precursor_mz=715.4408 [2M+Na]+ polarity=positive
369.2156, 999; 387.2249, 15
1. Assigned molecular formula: C20H30N2O3
2. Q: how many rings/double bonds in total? 7
3. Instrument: Bruker timsTOF Pro 2
4. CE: 40 eV
5. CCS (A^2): 270.7
